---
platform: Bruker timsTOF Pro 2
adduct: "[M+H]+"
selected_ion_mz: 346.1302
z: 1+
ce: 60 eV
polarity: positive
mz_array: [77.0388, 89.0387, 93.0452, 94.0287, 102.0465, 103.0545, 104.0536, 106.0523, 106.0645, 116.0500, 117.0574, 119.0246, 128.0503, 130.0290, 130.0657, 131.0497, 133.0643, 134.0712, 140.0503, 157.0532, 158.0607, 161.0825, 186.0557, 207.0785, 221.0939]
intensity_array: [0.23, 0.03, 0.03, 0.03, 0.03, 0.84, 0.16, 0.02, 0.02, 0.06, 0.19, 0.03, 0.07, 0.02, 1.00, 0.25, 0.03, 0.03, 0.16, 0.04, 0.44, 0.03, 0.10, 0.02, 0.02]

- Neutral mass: 345.1226
- What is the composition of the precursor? C19H16N5O2+
- Label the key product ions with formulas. 158.0607 C10H8NO+; 140.0503 C10H6N+; 130.0657 C9H8N+; 117.0574 C8H7N+; 77.0388 C6H5+
- The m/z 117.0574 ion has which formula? C8H7N+
- How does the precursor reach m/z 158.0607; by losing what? C9H8N4O
- Formula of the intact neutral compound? C19H15N5O2
- Note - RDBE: 15
- Which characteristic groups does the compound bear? amide, pyridine, furan, pyrazole
- Write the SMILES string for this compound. n1cc(NC(=O)c2ccc(-c3ccco3)nc2C)ccc1-n1cccn1
